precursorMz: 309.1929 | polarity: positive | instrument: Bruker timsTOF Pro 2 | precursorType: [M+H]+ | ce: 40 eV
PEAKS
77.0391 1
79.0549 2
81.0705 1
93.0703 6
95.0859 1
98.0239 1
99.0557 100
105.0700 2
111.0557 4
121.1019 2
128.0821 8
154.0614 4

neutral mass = 308.1848
precursor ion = C15H25N4O3+
fragments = 154.0614 C6H8N3O2+; 128.0821 C5H10N3O+; 111.0557 C5H7N2O+; 99.0557 C4H7N2O+; 93.0703 C7H9+
formula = C15H24N4O3
smiles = Cc1noc(CCNC(=O)NC2CC3(COC(C)(C)C3)C2)n1
name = 3-{7,7-dimethyl-6-oxaspiro[3.4]octan-2-yl}-1-[2-(3-methyl-1,2,4-oxadiazol-5-yl)ethyl]urea
